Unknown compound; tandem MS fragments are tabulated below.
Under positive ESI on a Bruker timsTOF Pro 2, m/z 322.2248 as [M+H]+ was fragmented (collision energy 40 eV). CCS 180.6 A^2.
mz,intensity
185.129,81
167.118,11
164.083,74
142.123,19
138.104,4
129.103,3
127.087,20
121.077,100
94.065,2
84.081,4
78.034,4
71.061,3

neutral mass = 321.2165
precursor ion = C16H28N5O2+
formula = C16H27N5O2
rdbe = 6
groups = tertiary amine; aniline nitrogen; urea; pyridine; morpholine
smiles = CC1CN(CCNC(=O)NCCNc2ccccn2)CC(C)O1
